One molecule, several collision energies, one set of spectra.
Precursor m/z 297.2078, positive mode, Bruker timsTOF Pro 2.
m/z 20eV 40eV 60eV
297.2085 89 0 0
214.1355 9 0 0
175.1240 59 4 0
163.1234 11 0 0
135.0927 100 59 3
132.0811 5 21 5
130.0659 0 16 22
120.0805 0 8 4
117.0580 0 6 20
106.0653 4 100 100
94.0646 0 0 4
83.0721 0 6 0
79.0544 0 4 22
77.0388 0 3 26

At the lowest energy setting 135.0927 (C8H11N2+) is the base peak; at the highest, 106.0653 (C7H8N+) is.
{"adduct": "[M+H]+", "fragments": "175.1240 C11H15N2+, 163.1234 C10H15N2+, 135.0927 C8H11N2+, 132.0811 C9H10N+, 130.0659 C9H8N+, 117.0580 C8H7N+, 106.0653 C7H8N+, 79.0544 C6H7+", "formula": "C18H24N4", "smiles": "Cc1ccc(CNCC2CCN(C)C2c2cccnc2)nc1"}
